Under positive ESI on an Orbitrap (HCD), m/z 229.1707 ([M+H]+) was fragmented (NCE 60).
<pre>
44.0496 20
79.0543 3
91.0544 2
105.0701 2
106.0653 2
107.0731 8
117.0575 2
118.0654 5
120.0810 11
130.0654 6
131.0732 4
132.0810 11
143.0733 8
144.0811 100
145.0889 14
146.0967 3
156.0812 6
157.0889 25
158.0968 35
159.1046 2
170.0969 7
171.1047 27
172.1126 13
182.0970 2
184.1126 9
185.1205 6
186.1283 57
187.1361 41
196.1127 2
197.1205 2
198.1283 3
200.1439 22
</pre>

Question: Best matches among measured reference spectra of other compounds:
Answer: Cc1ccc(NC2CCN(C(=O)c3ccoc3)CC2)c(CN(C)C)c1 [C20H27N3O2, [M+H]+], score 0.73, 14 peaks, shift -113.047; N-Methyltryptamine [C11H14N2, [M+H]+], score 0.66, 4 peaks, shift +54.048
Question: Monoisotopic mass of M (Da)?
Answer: 228.1626
Question: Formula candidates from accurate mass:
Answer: C12H21FN2O (-1.6 ppm), C15H20N2 (+3.4 ppm), C14H25Cl (-4.6 ppm)
Question: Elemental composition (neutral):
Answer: C15H20N2
Question: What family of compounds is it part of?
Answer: Organoheterocyclic compounds > Benzodiazepines > 1,4-benzodiazepines
Question: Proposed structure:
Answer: c1cc2c3c(c1)C1CCCC1CN3CCNC2
Question: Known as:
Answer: Vabicaserin
